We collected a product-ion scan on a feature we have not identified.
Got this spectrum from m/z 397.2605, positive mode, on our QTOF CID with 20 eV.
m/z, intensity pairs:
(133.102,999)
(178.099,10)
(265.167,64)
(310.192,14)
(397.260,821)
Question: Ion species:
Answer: [M+H]+
Question: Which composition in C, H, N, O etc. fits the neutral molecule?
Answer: C23H32N4O2
Question: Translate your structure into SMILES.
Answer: Cc1cc(C)c(CNCC2CCn3ncc(C(=O)N4CCOCC4)c3C2)c(C)c1
